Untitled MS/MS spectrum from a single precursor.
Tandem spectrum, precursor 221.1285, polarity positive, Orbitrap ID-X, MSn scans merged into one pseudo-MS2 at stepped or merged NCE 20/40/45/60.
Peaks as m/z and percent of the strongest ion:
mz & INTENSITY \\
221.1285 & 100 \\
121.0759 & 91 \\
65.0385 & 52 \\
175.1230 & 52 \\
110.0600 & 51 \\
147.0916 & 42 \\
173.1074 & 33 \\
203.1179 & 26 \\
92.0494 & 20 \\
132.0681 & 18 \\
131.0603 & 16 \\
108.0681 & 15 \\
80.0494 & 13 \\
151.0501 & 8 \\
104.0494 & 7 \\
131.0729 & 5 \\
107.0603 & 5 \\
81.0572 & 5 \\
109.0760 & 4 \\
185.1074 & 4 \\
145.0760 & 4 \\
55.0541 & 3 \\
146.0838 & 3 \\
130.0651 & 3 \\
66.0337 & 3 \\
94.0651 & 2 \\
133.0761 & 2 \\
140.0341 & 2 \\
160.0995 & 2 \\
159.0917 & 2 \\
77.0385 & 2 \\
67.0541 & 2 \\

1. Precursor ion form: [M+H]+
2. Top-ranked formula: C12H16N2O2
3. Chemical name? 1-(5-methylpyridin-2-yl)piperidine-4-carboxylic acid
4. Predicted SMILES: Cc1ccc(N2CCC(C(=O)O)CC2)nc1
